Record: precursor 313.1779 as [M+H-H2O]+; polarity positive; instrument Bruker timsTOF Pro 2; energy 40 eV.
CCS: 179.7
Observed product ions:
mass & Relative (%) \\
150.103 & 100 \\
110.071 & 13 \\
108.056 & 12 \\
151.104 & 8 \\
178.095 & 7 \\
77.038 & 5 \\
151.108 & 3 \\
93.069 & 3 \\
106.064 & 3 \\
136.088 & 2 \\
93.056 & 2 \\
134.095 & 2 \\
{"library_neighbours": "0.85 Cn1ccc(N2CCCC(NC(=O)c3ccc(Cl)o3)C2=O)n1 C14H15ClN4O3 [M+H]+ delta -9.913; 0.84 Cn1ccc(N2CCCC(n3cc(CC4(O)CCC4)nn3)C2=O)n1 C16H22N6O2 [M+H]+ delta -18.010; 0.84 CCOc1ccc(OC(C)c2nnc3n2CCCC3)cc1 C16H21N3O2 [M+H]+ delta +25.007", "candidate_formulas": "C18H25F3O2 (+1.6 ppm), C16H22N6O2 (+2.3 ppm), C12H27FN2O7 (+2.9 ppm), C20H26O4 (-5.8 ppm), C11H22F4N6O (+6.3 ppm); 38 CHNOPSFCl formulas within 10 ppm", "formula": "C16H22N6O2", "fragments": "150.103 C8H12N3+, 110.071 C5H8N3+, 108.056 C5H6N3+", "smiles": "Cn1cc(N2CCCC(n3cc(CC4(O)CCC4)nn3)C2=O)cn1"}
